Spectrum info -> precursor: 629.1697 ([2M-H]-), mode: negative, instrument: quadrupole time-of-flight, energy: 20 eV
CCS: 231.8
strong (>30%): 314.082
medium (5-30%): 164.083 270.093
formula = C12H17N3O5S
smiles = CS(=O)(=O)CCn1ccc(NC(=O)C2(C(=O)O)CCC2)n1
name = 1-{[1-(2-methanesulfonylethyl)-1H-pyrazol-3-yl]carbamoyl}cyclobutane-1-carboxylic acid
